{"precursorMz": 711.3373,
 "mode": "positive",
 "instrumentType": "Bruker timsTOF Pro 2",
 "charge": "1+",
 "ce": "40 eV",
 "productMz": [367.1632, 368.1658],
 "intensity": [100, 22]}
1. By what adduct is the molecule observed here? [2M+Na]+
2. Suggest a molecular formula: C19H24N2O4
3. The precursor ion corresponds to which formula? C38H48N4NaO8+
4. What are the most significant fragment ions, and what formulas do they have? 367.1632 C19H24N2NaO4+
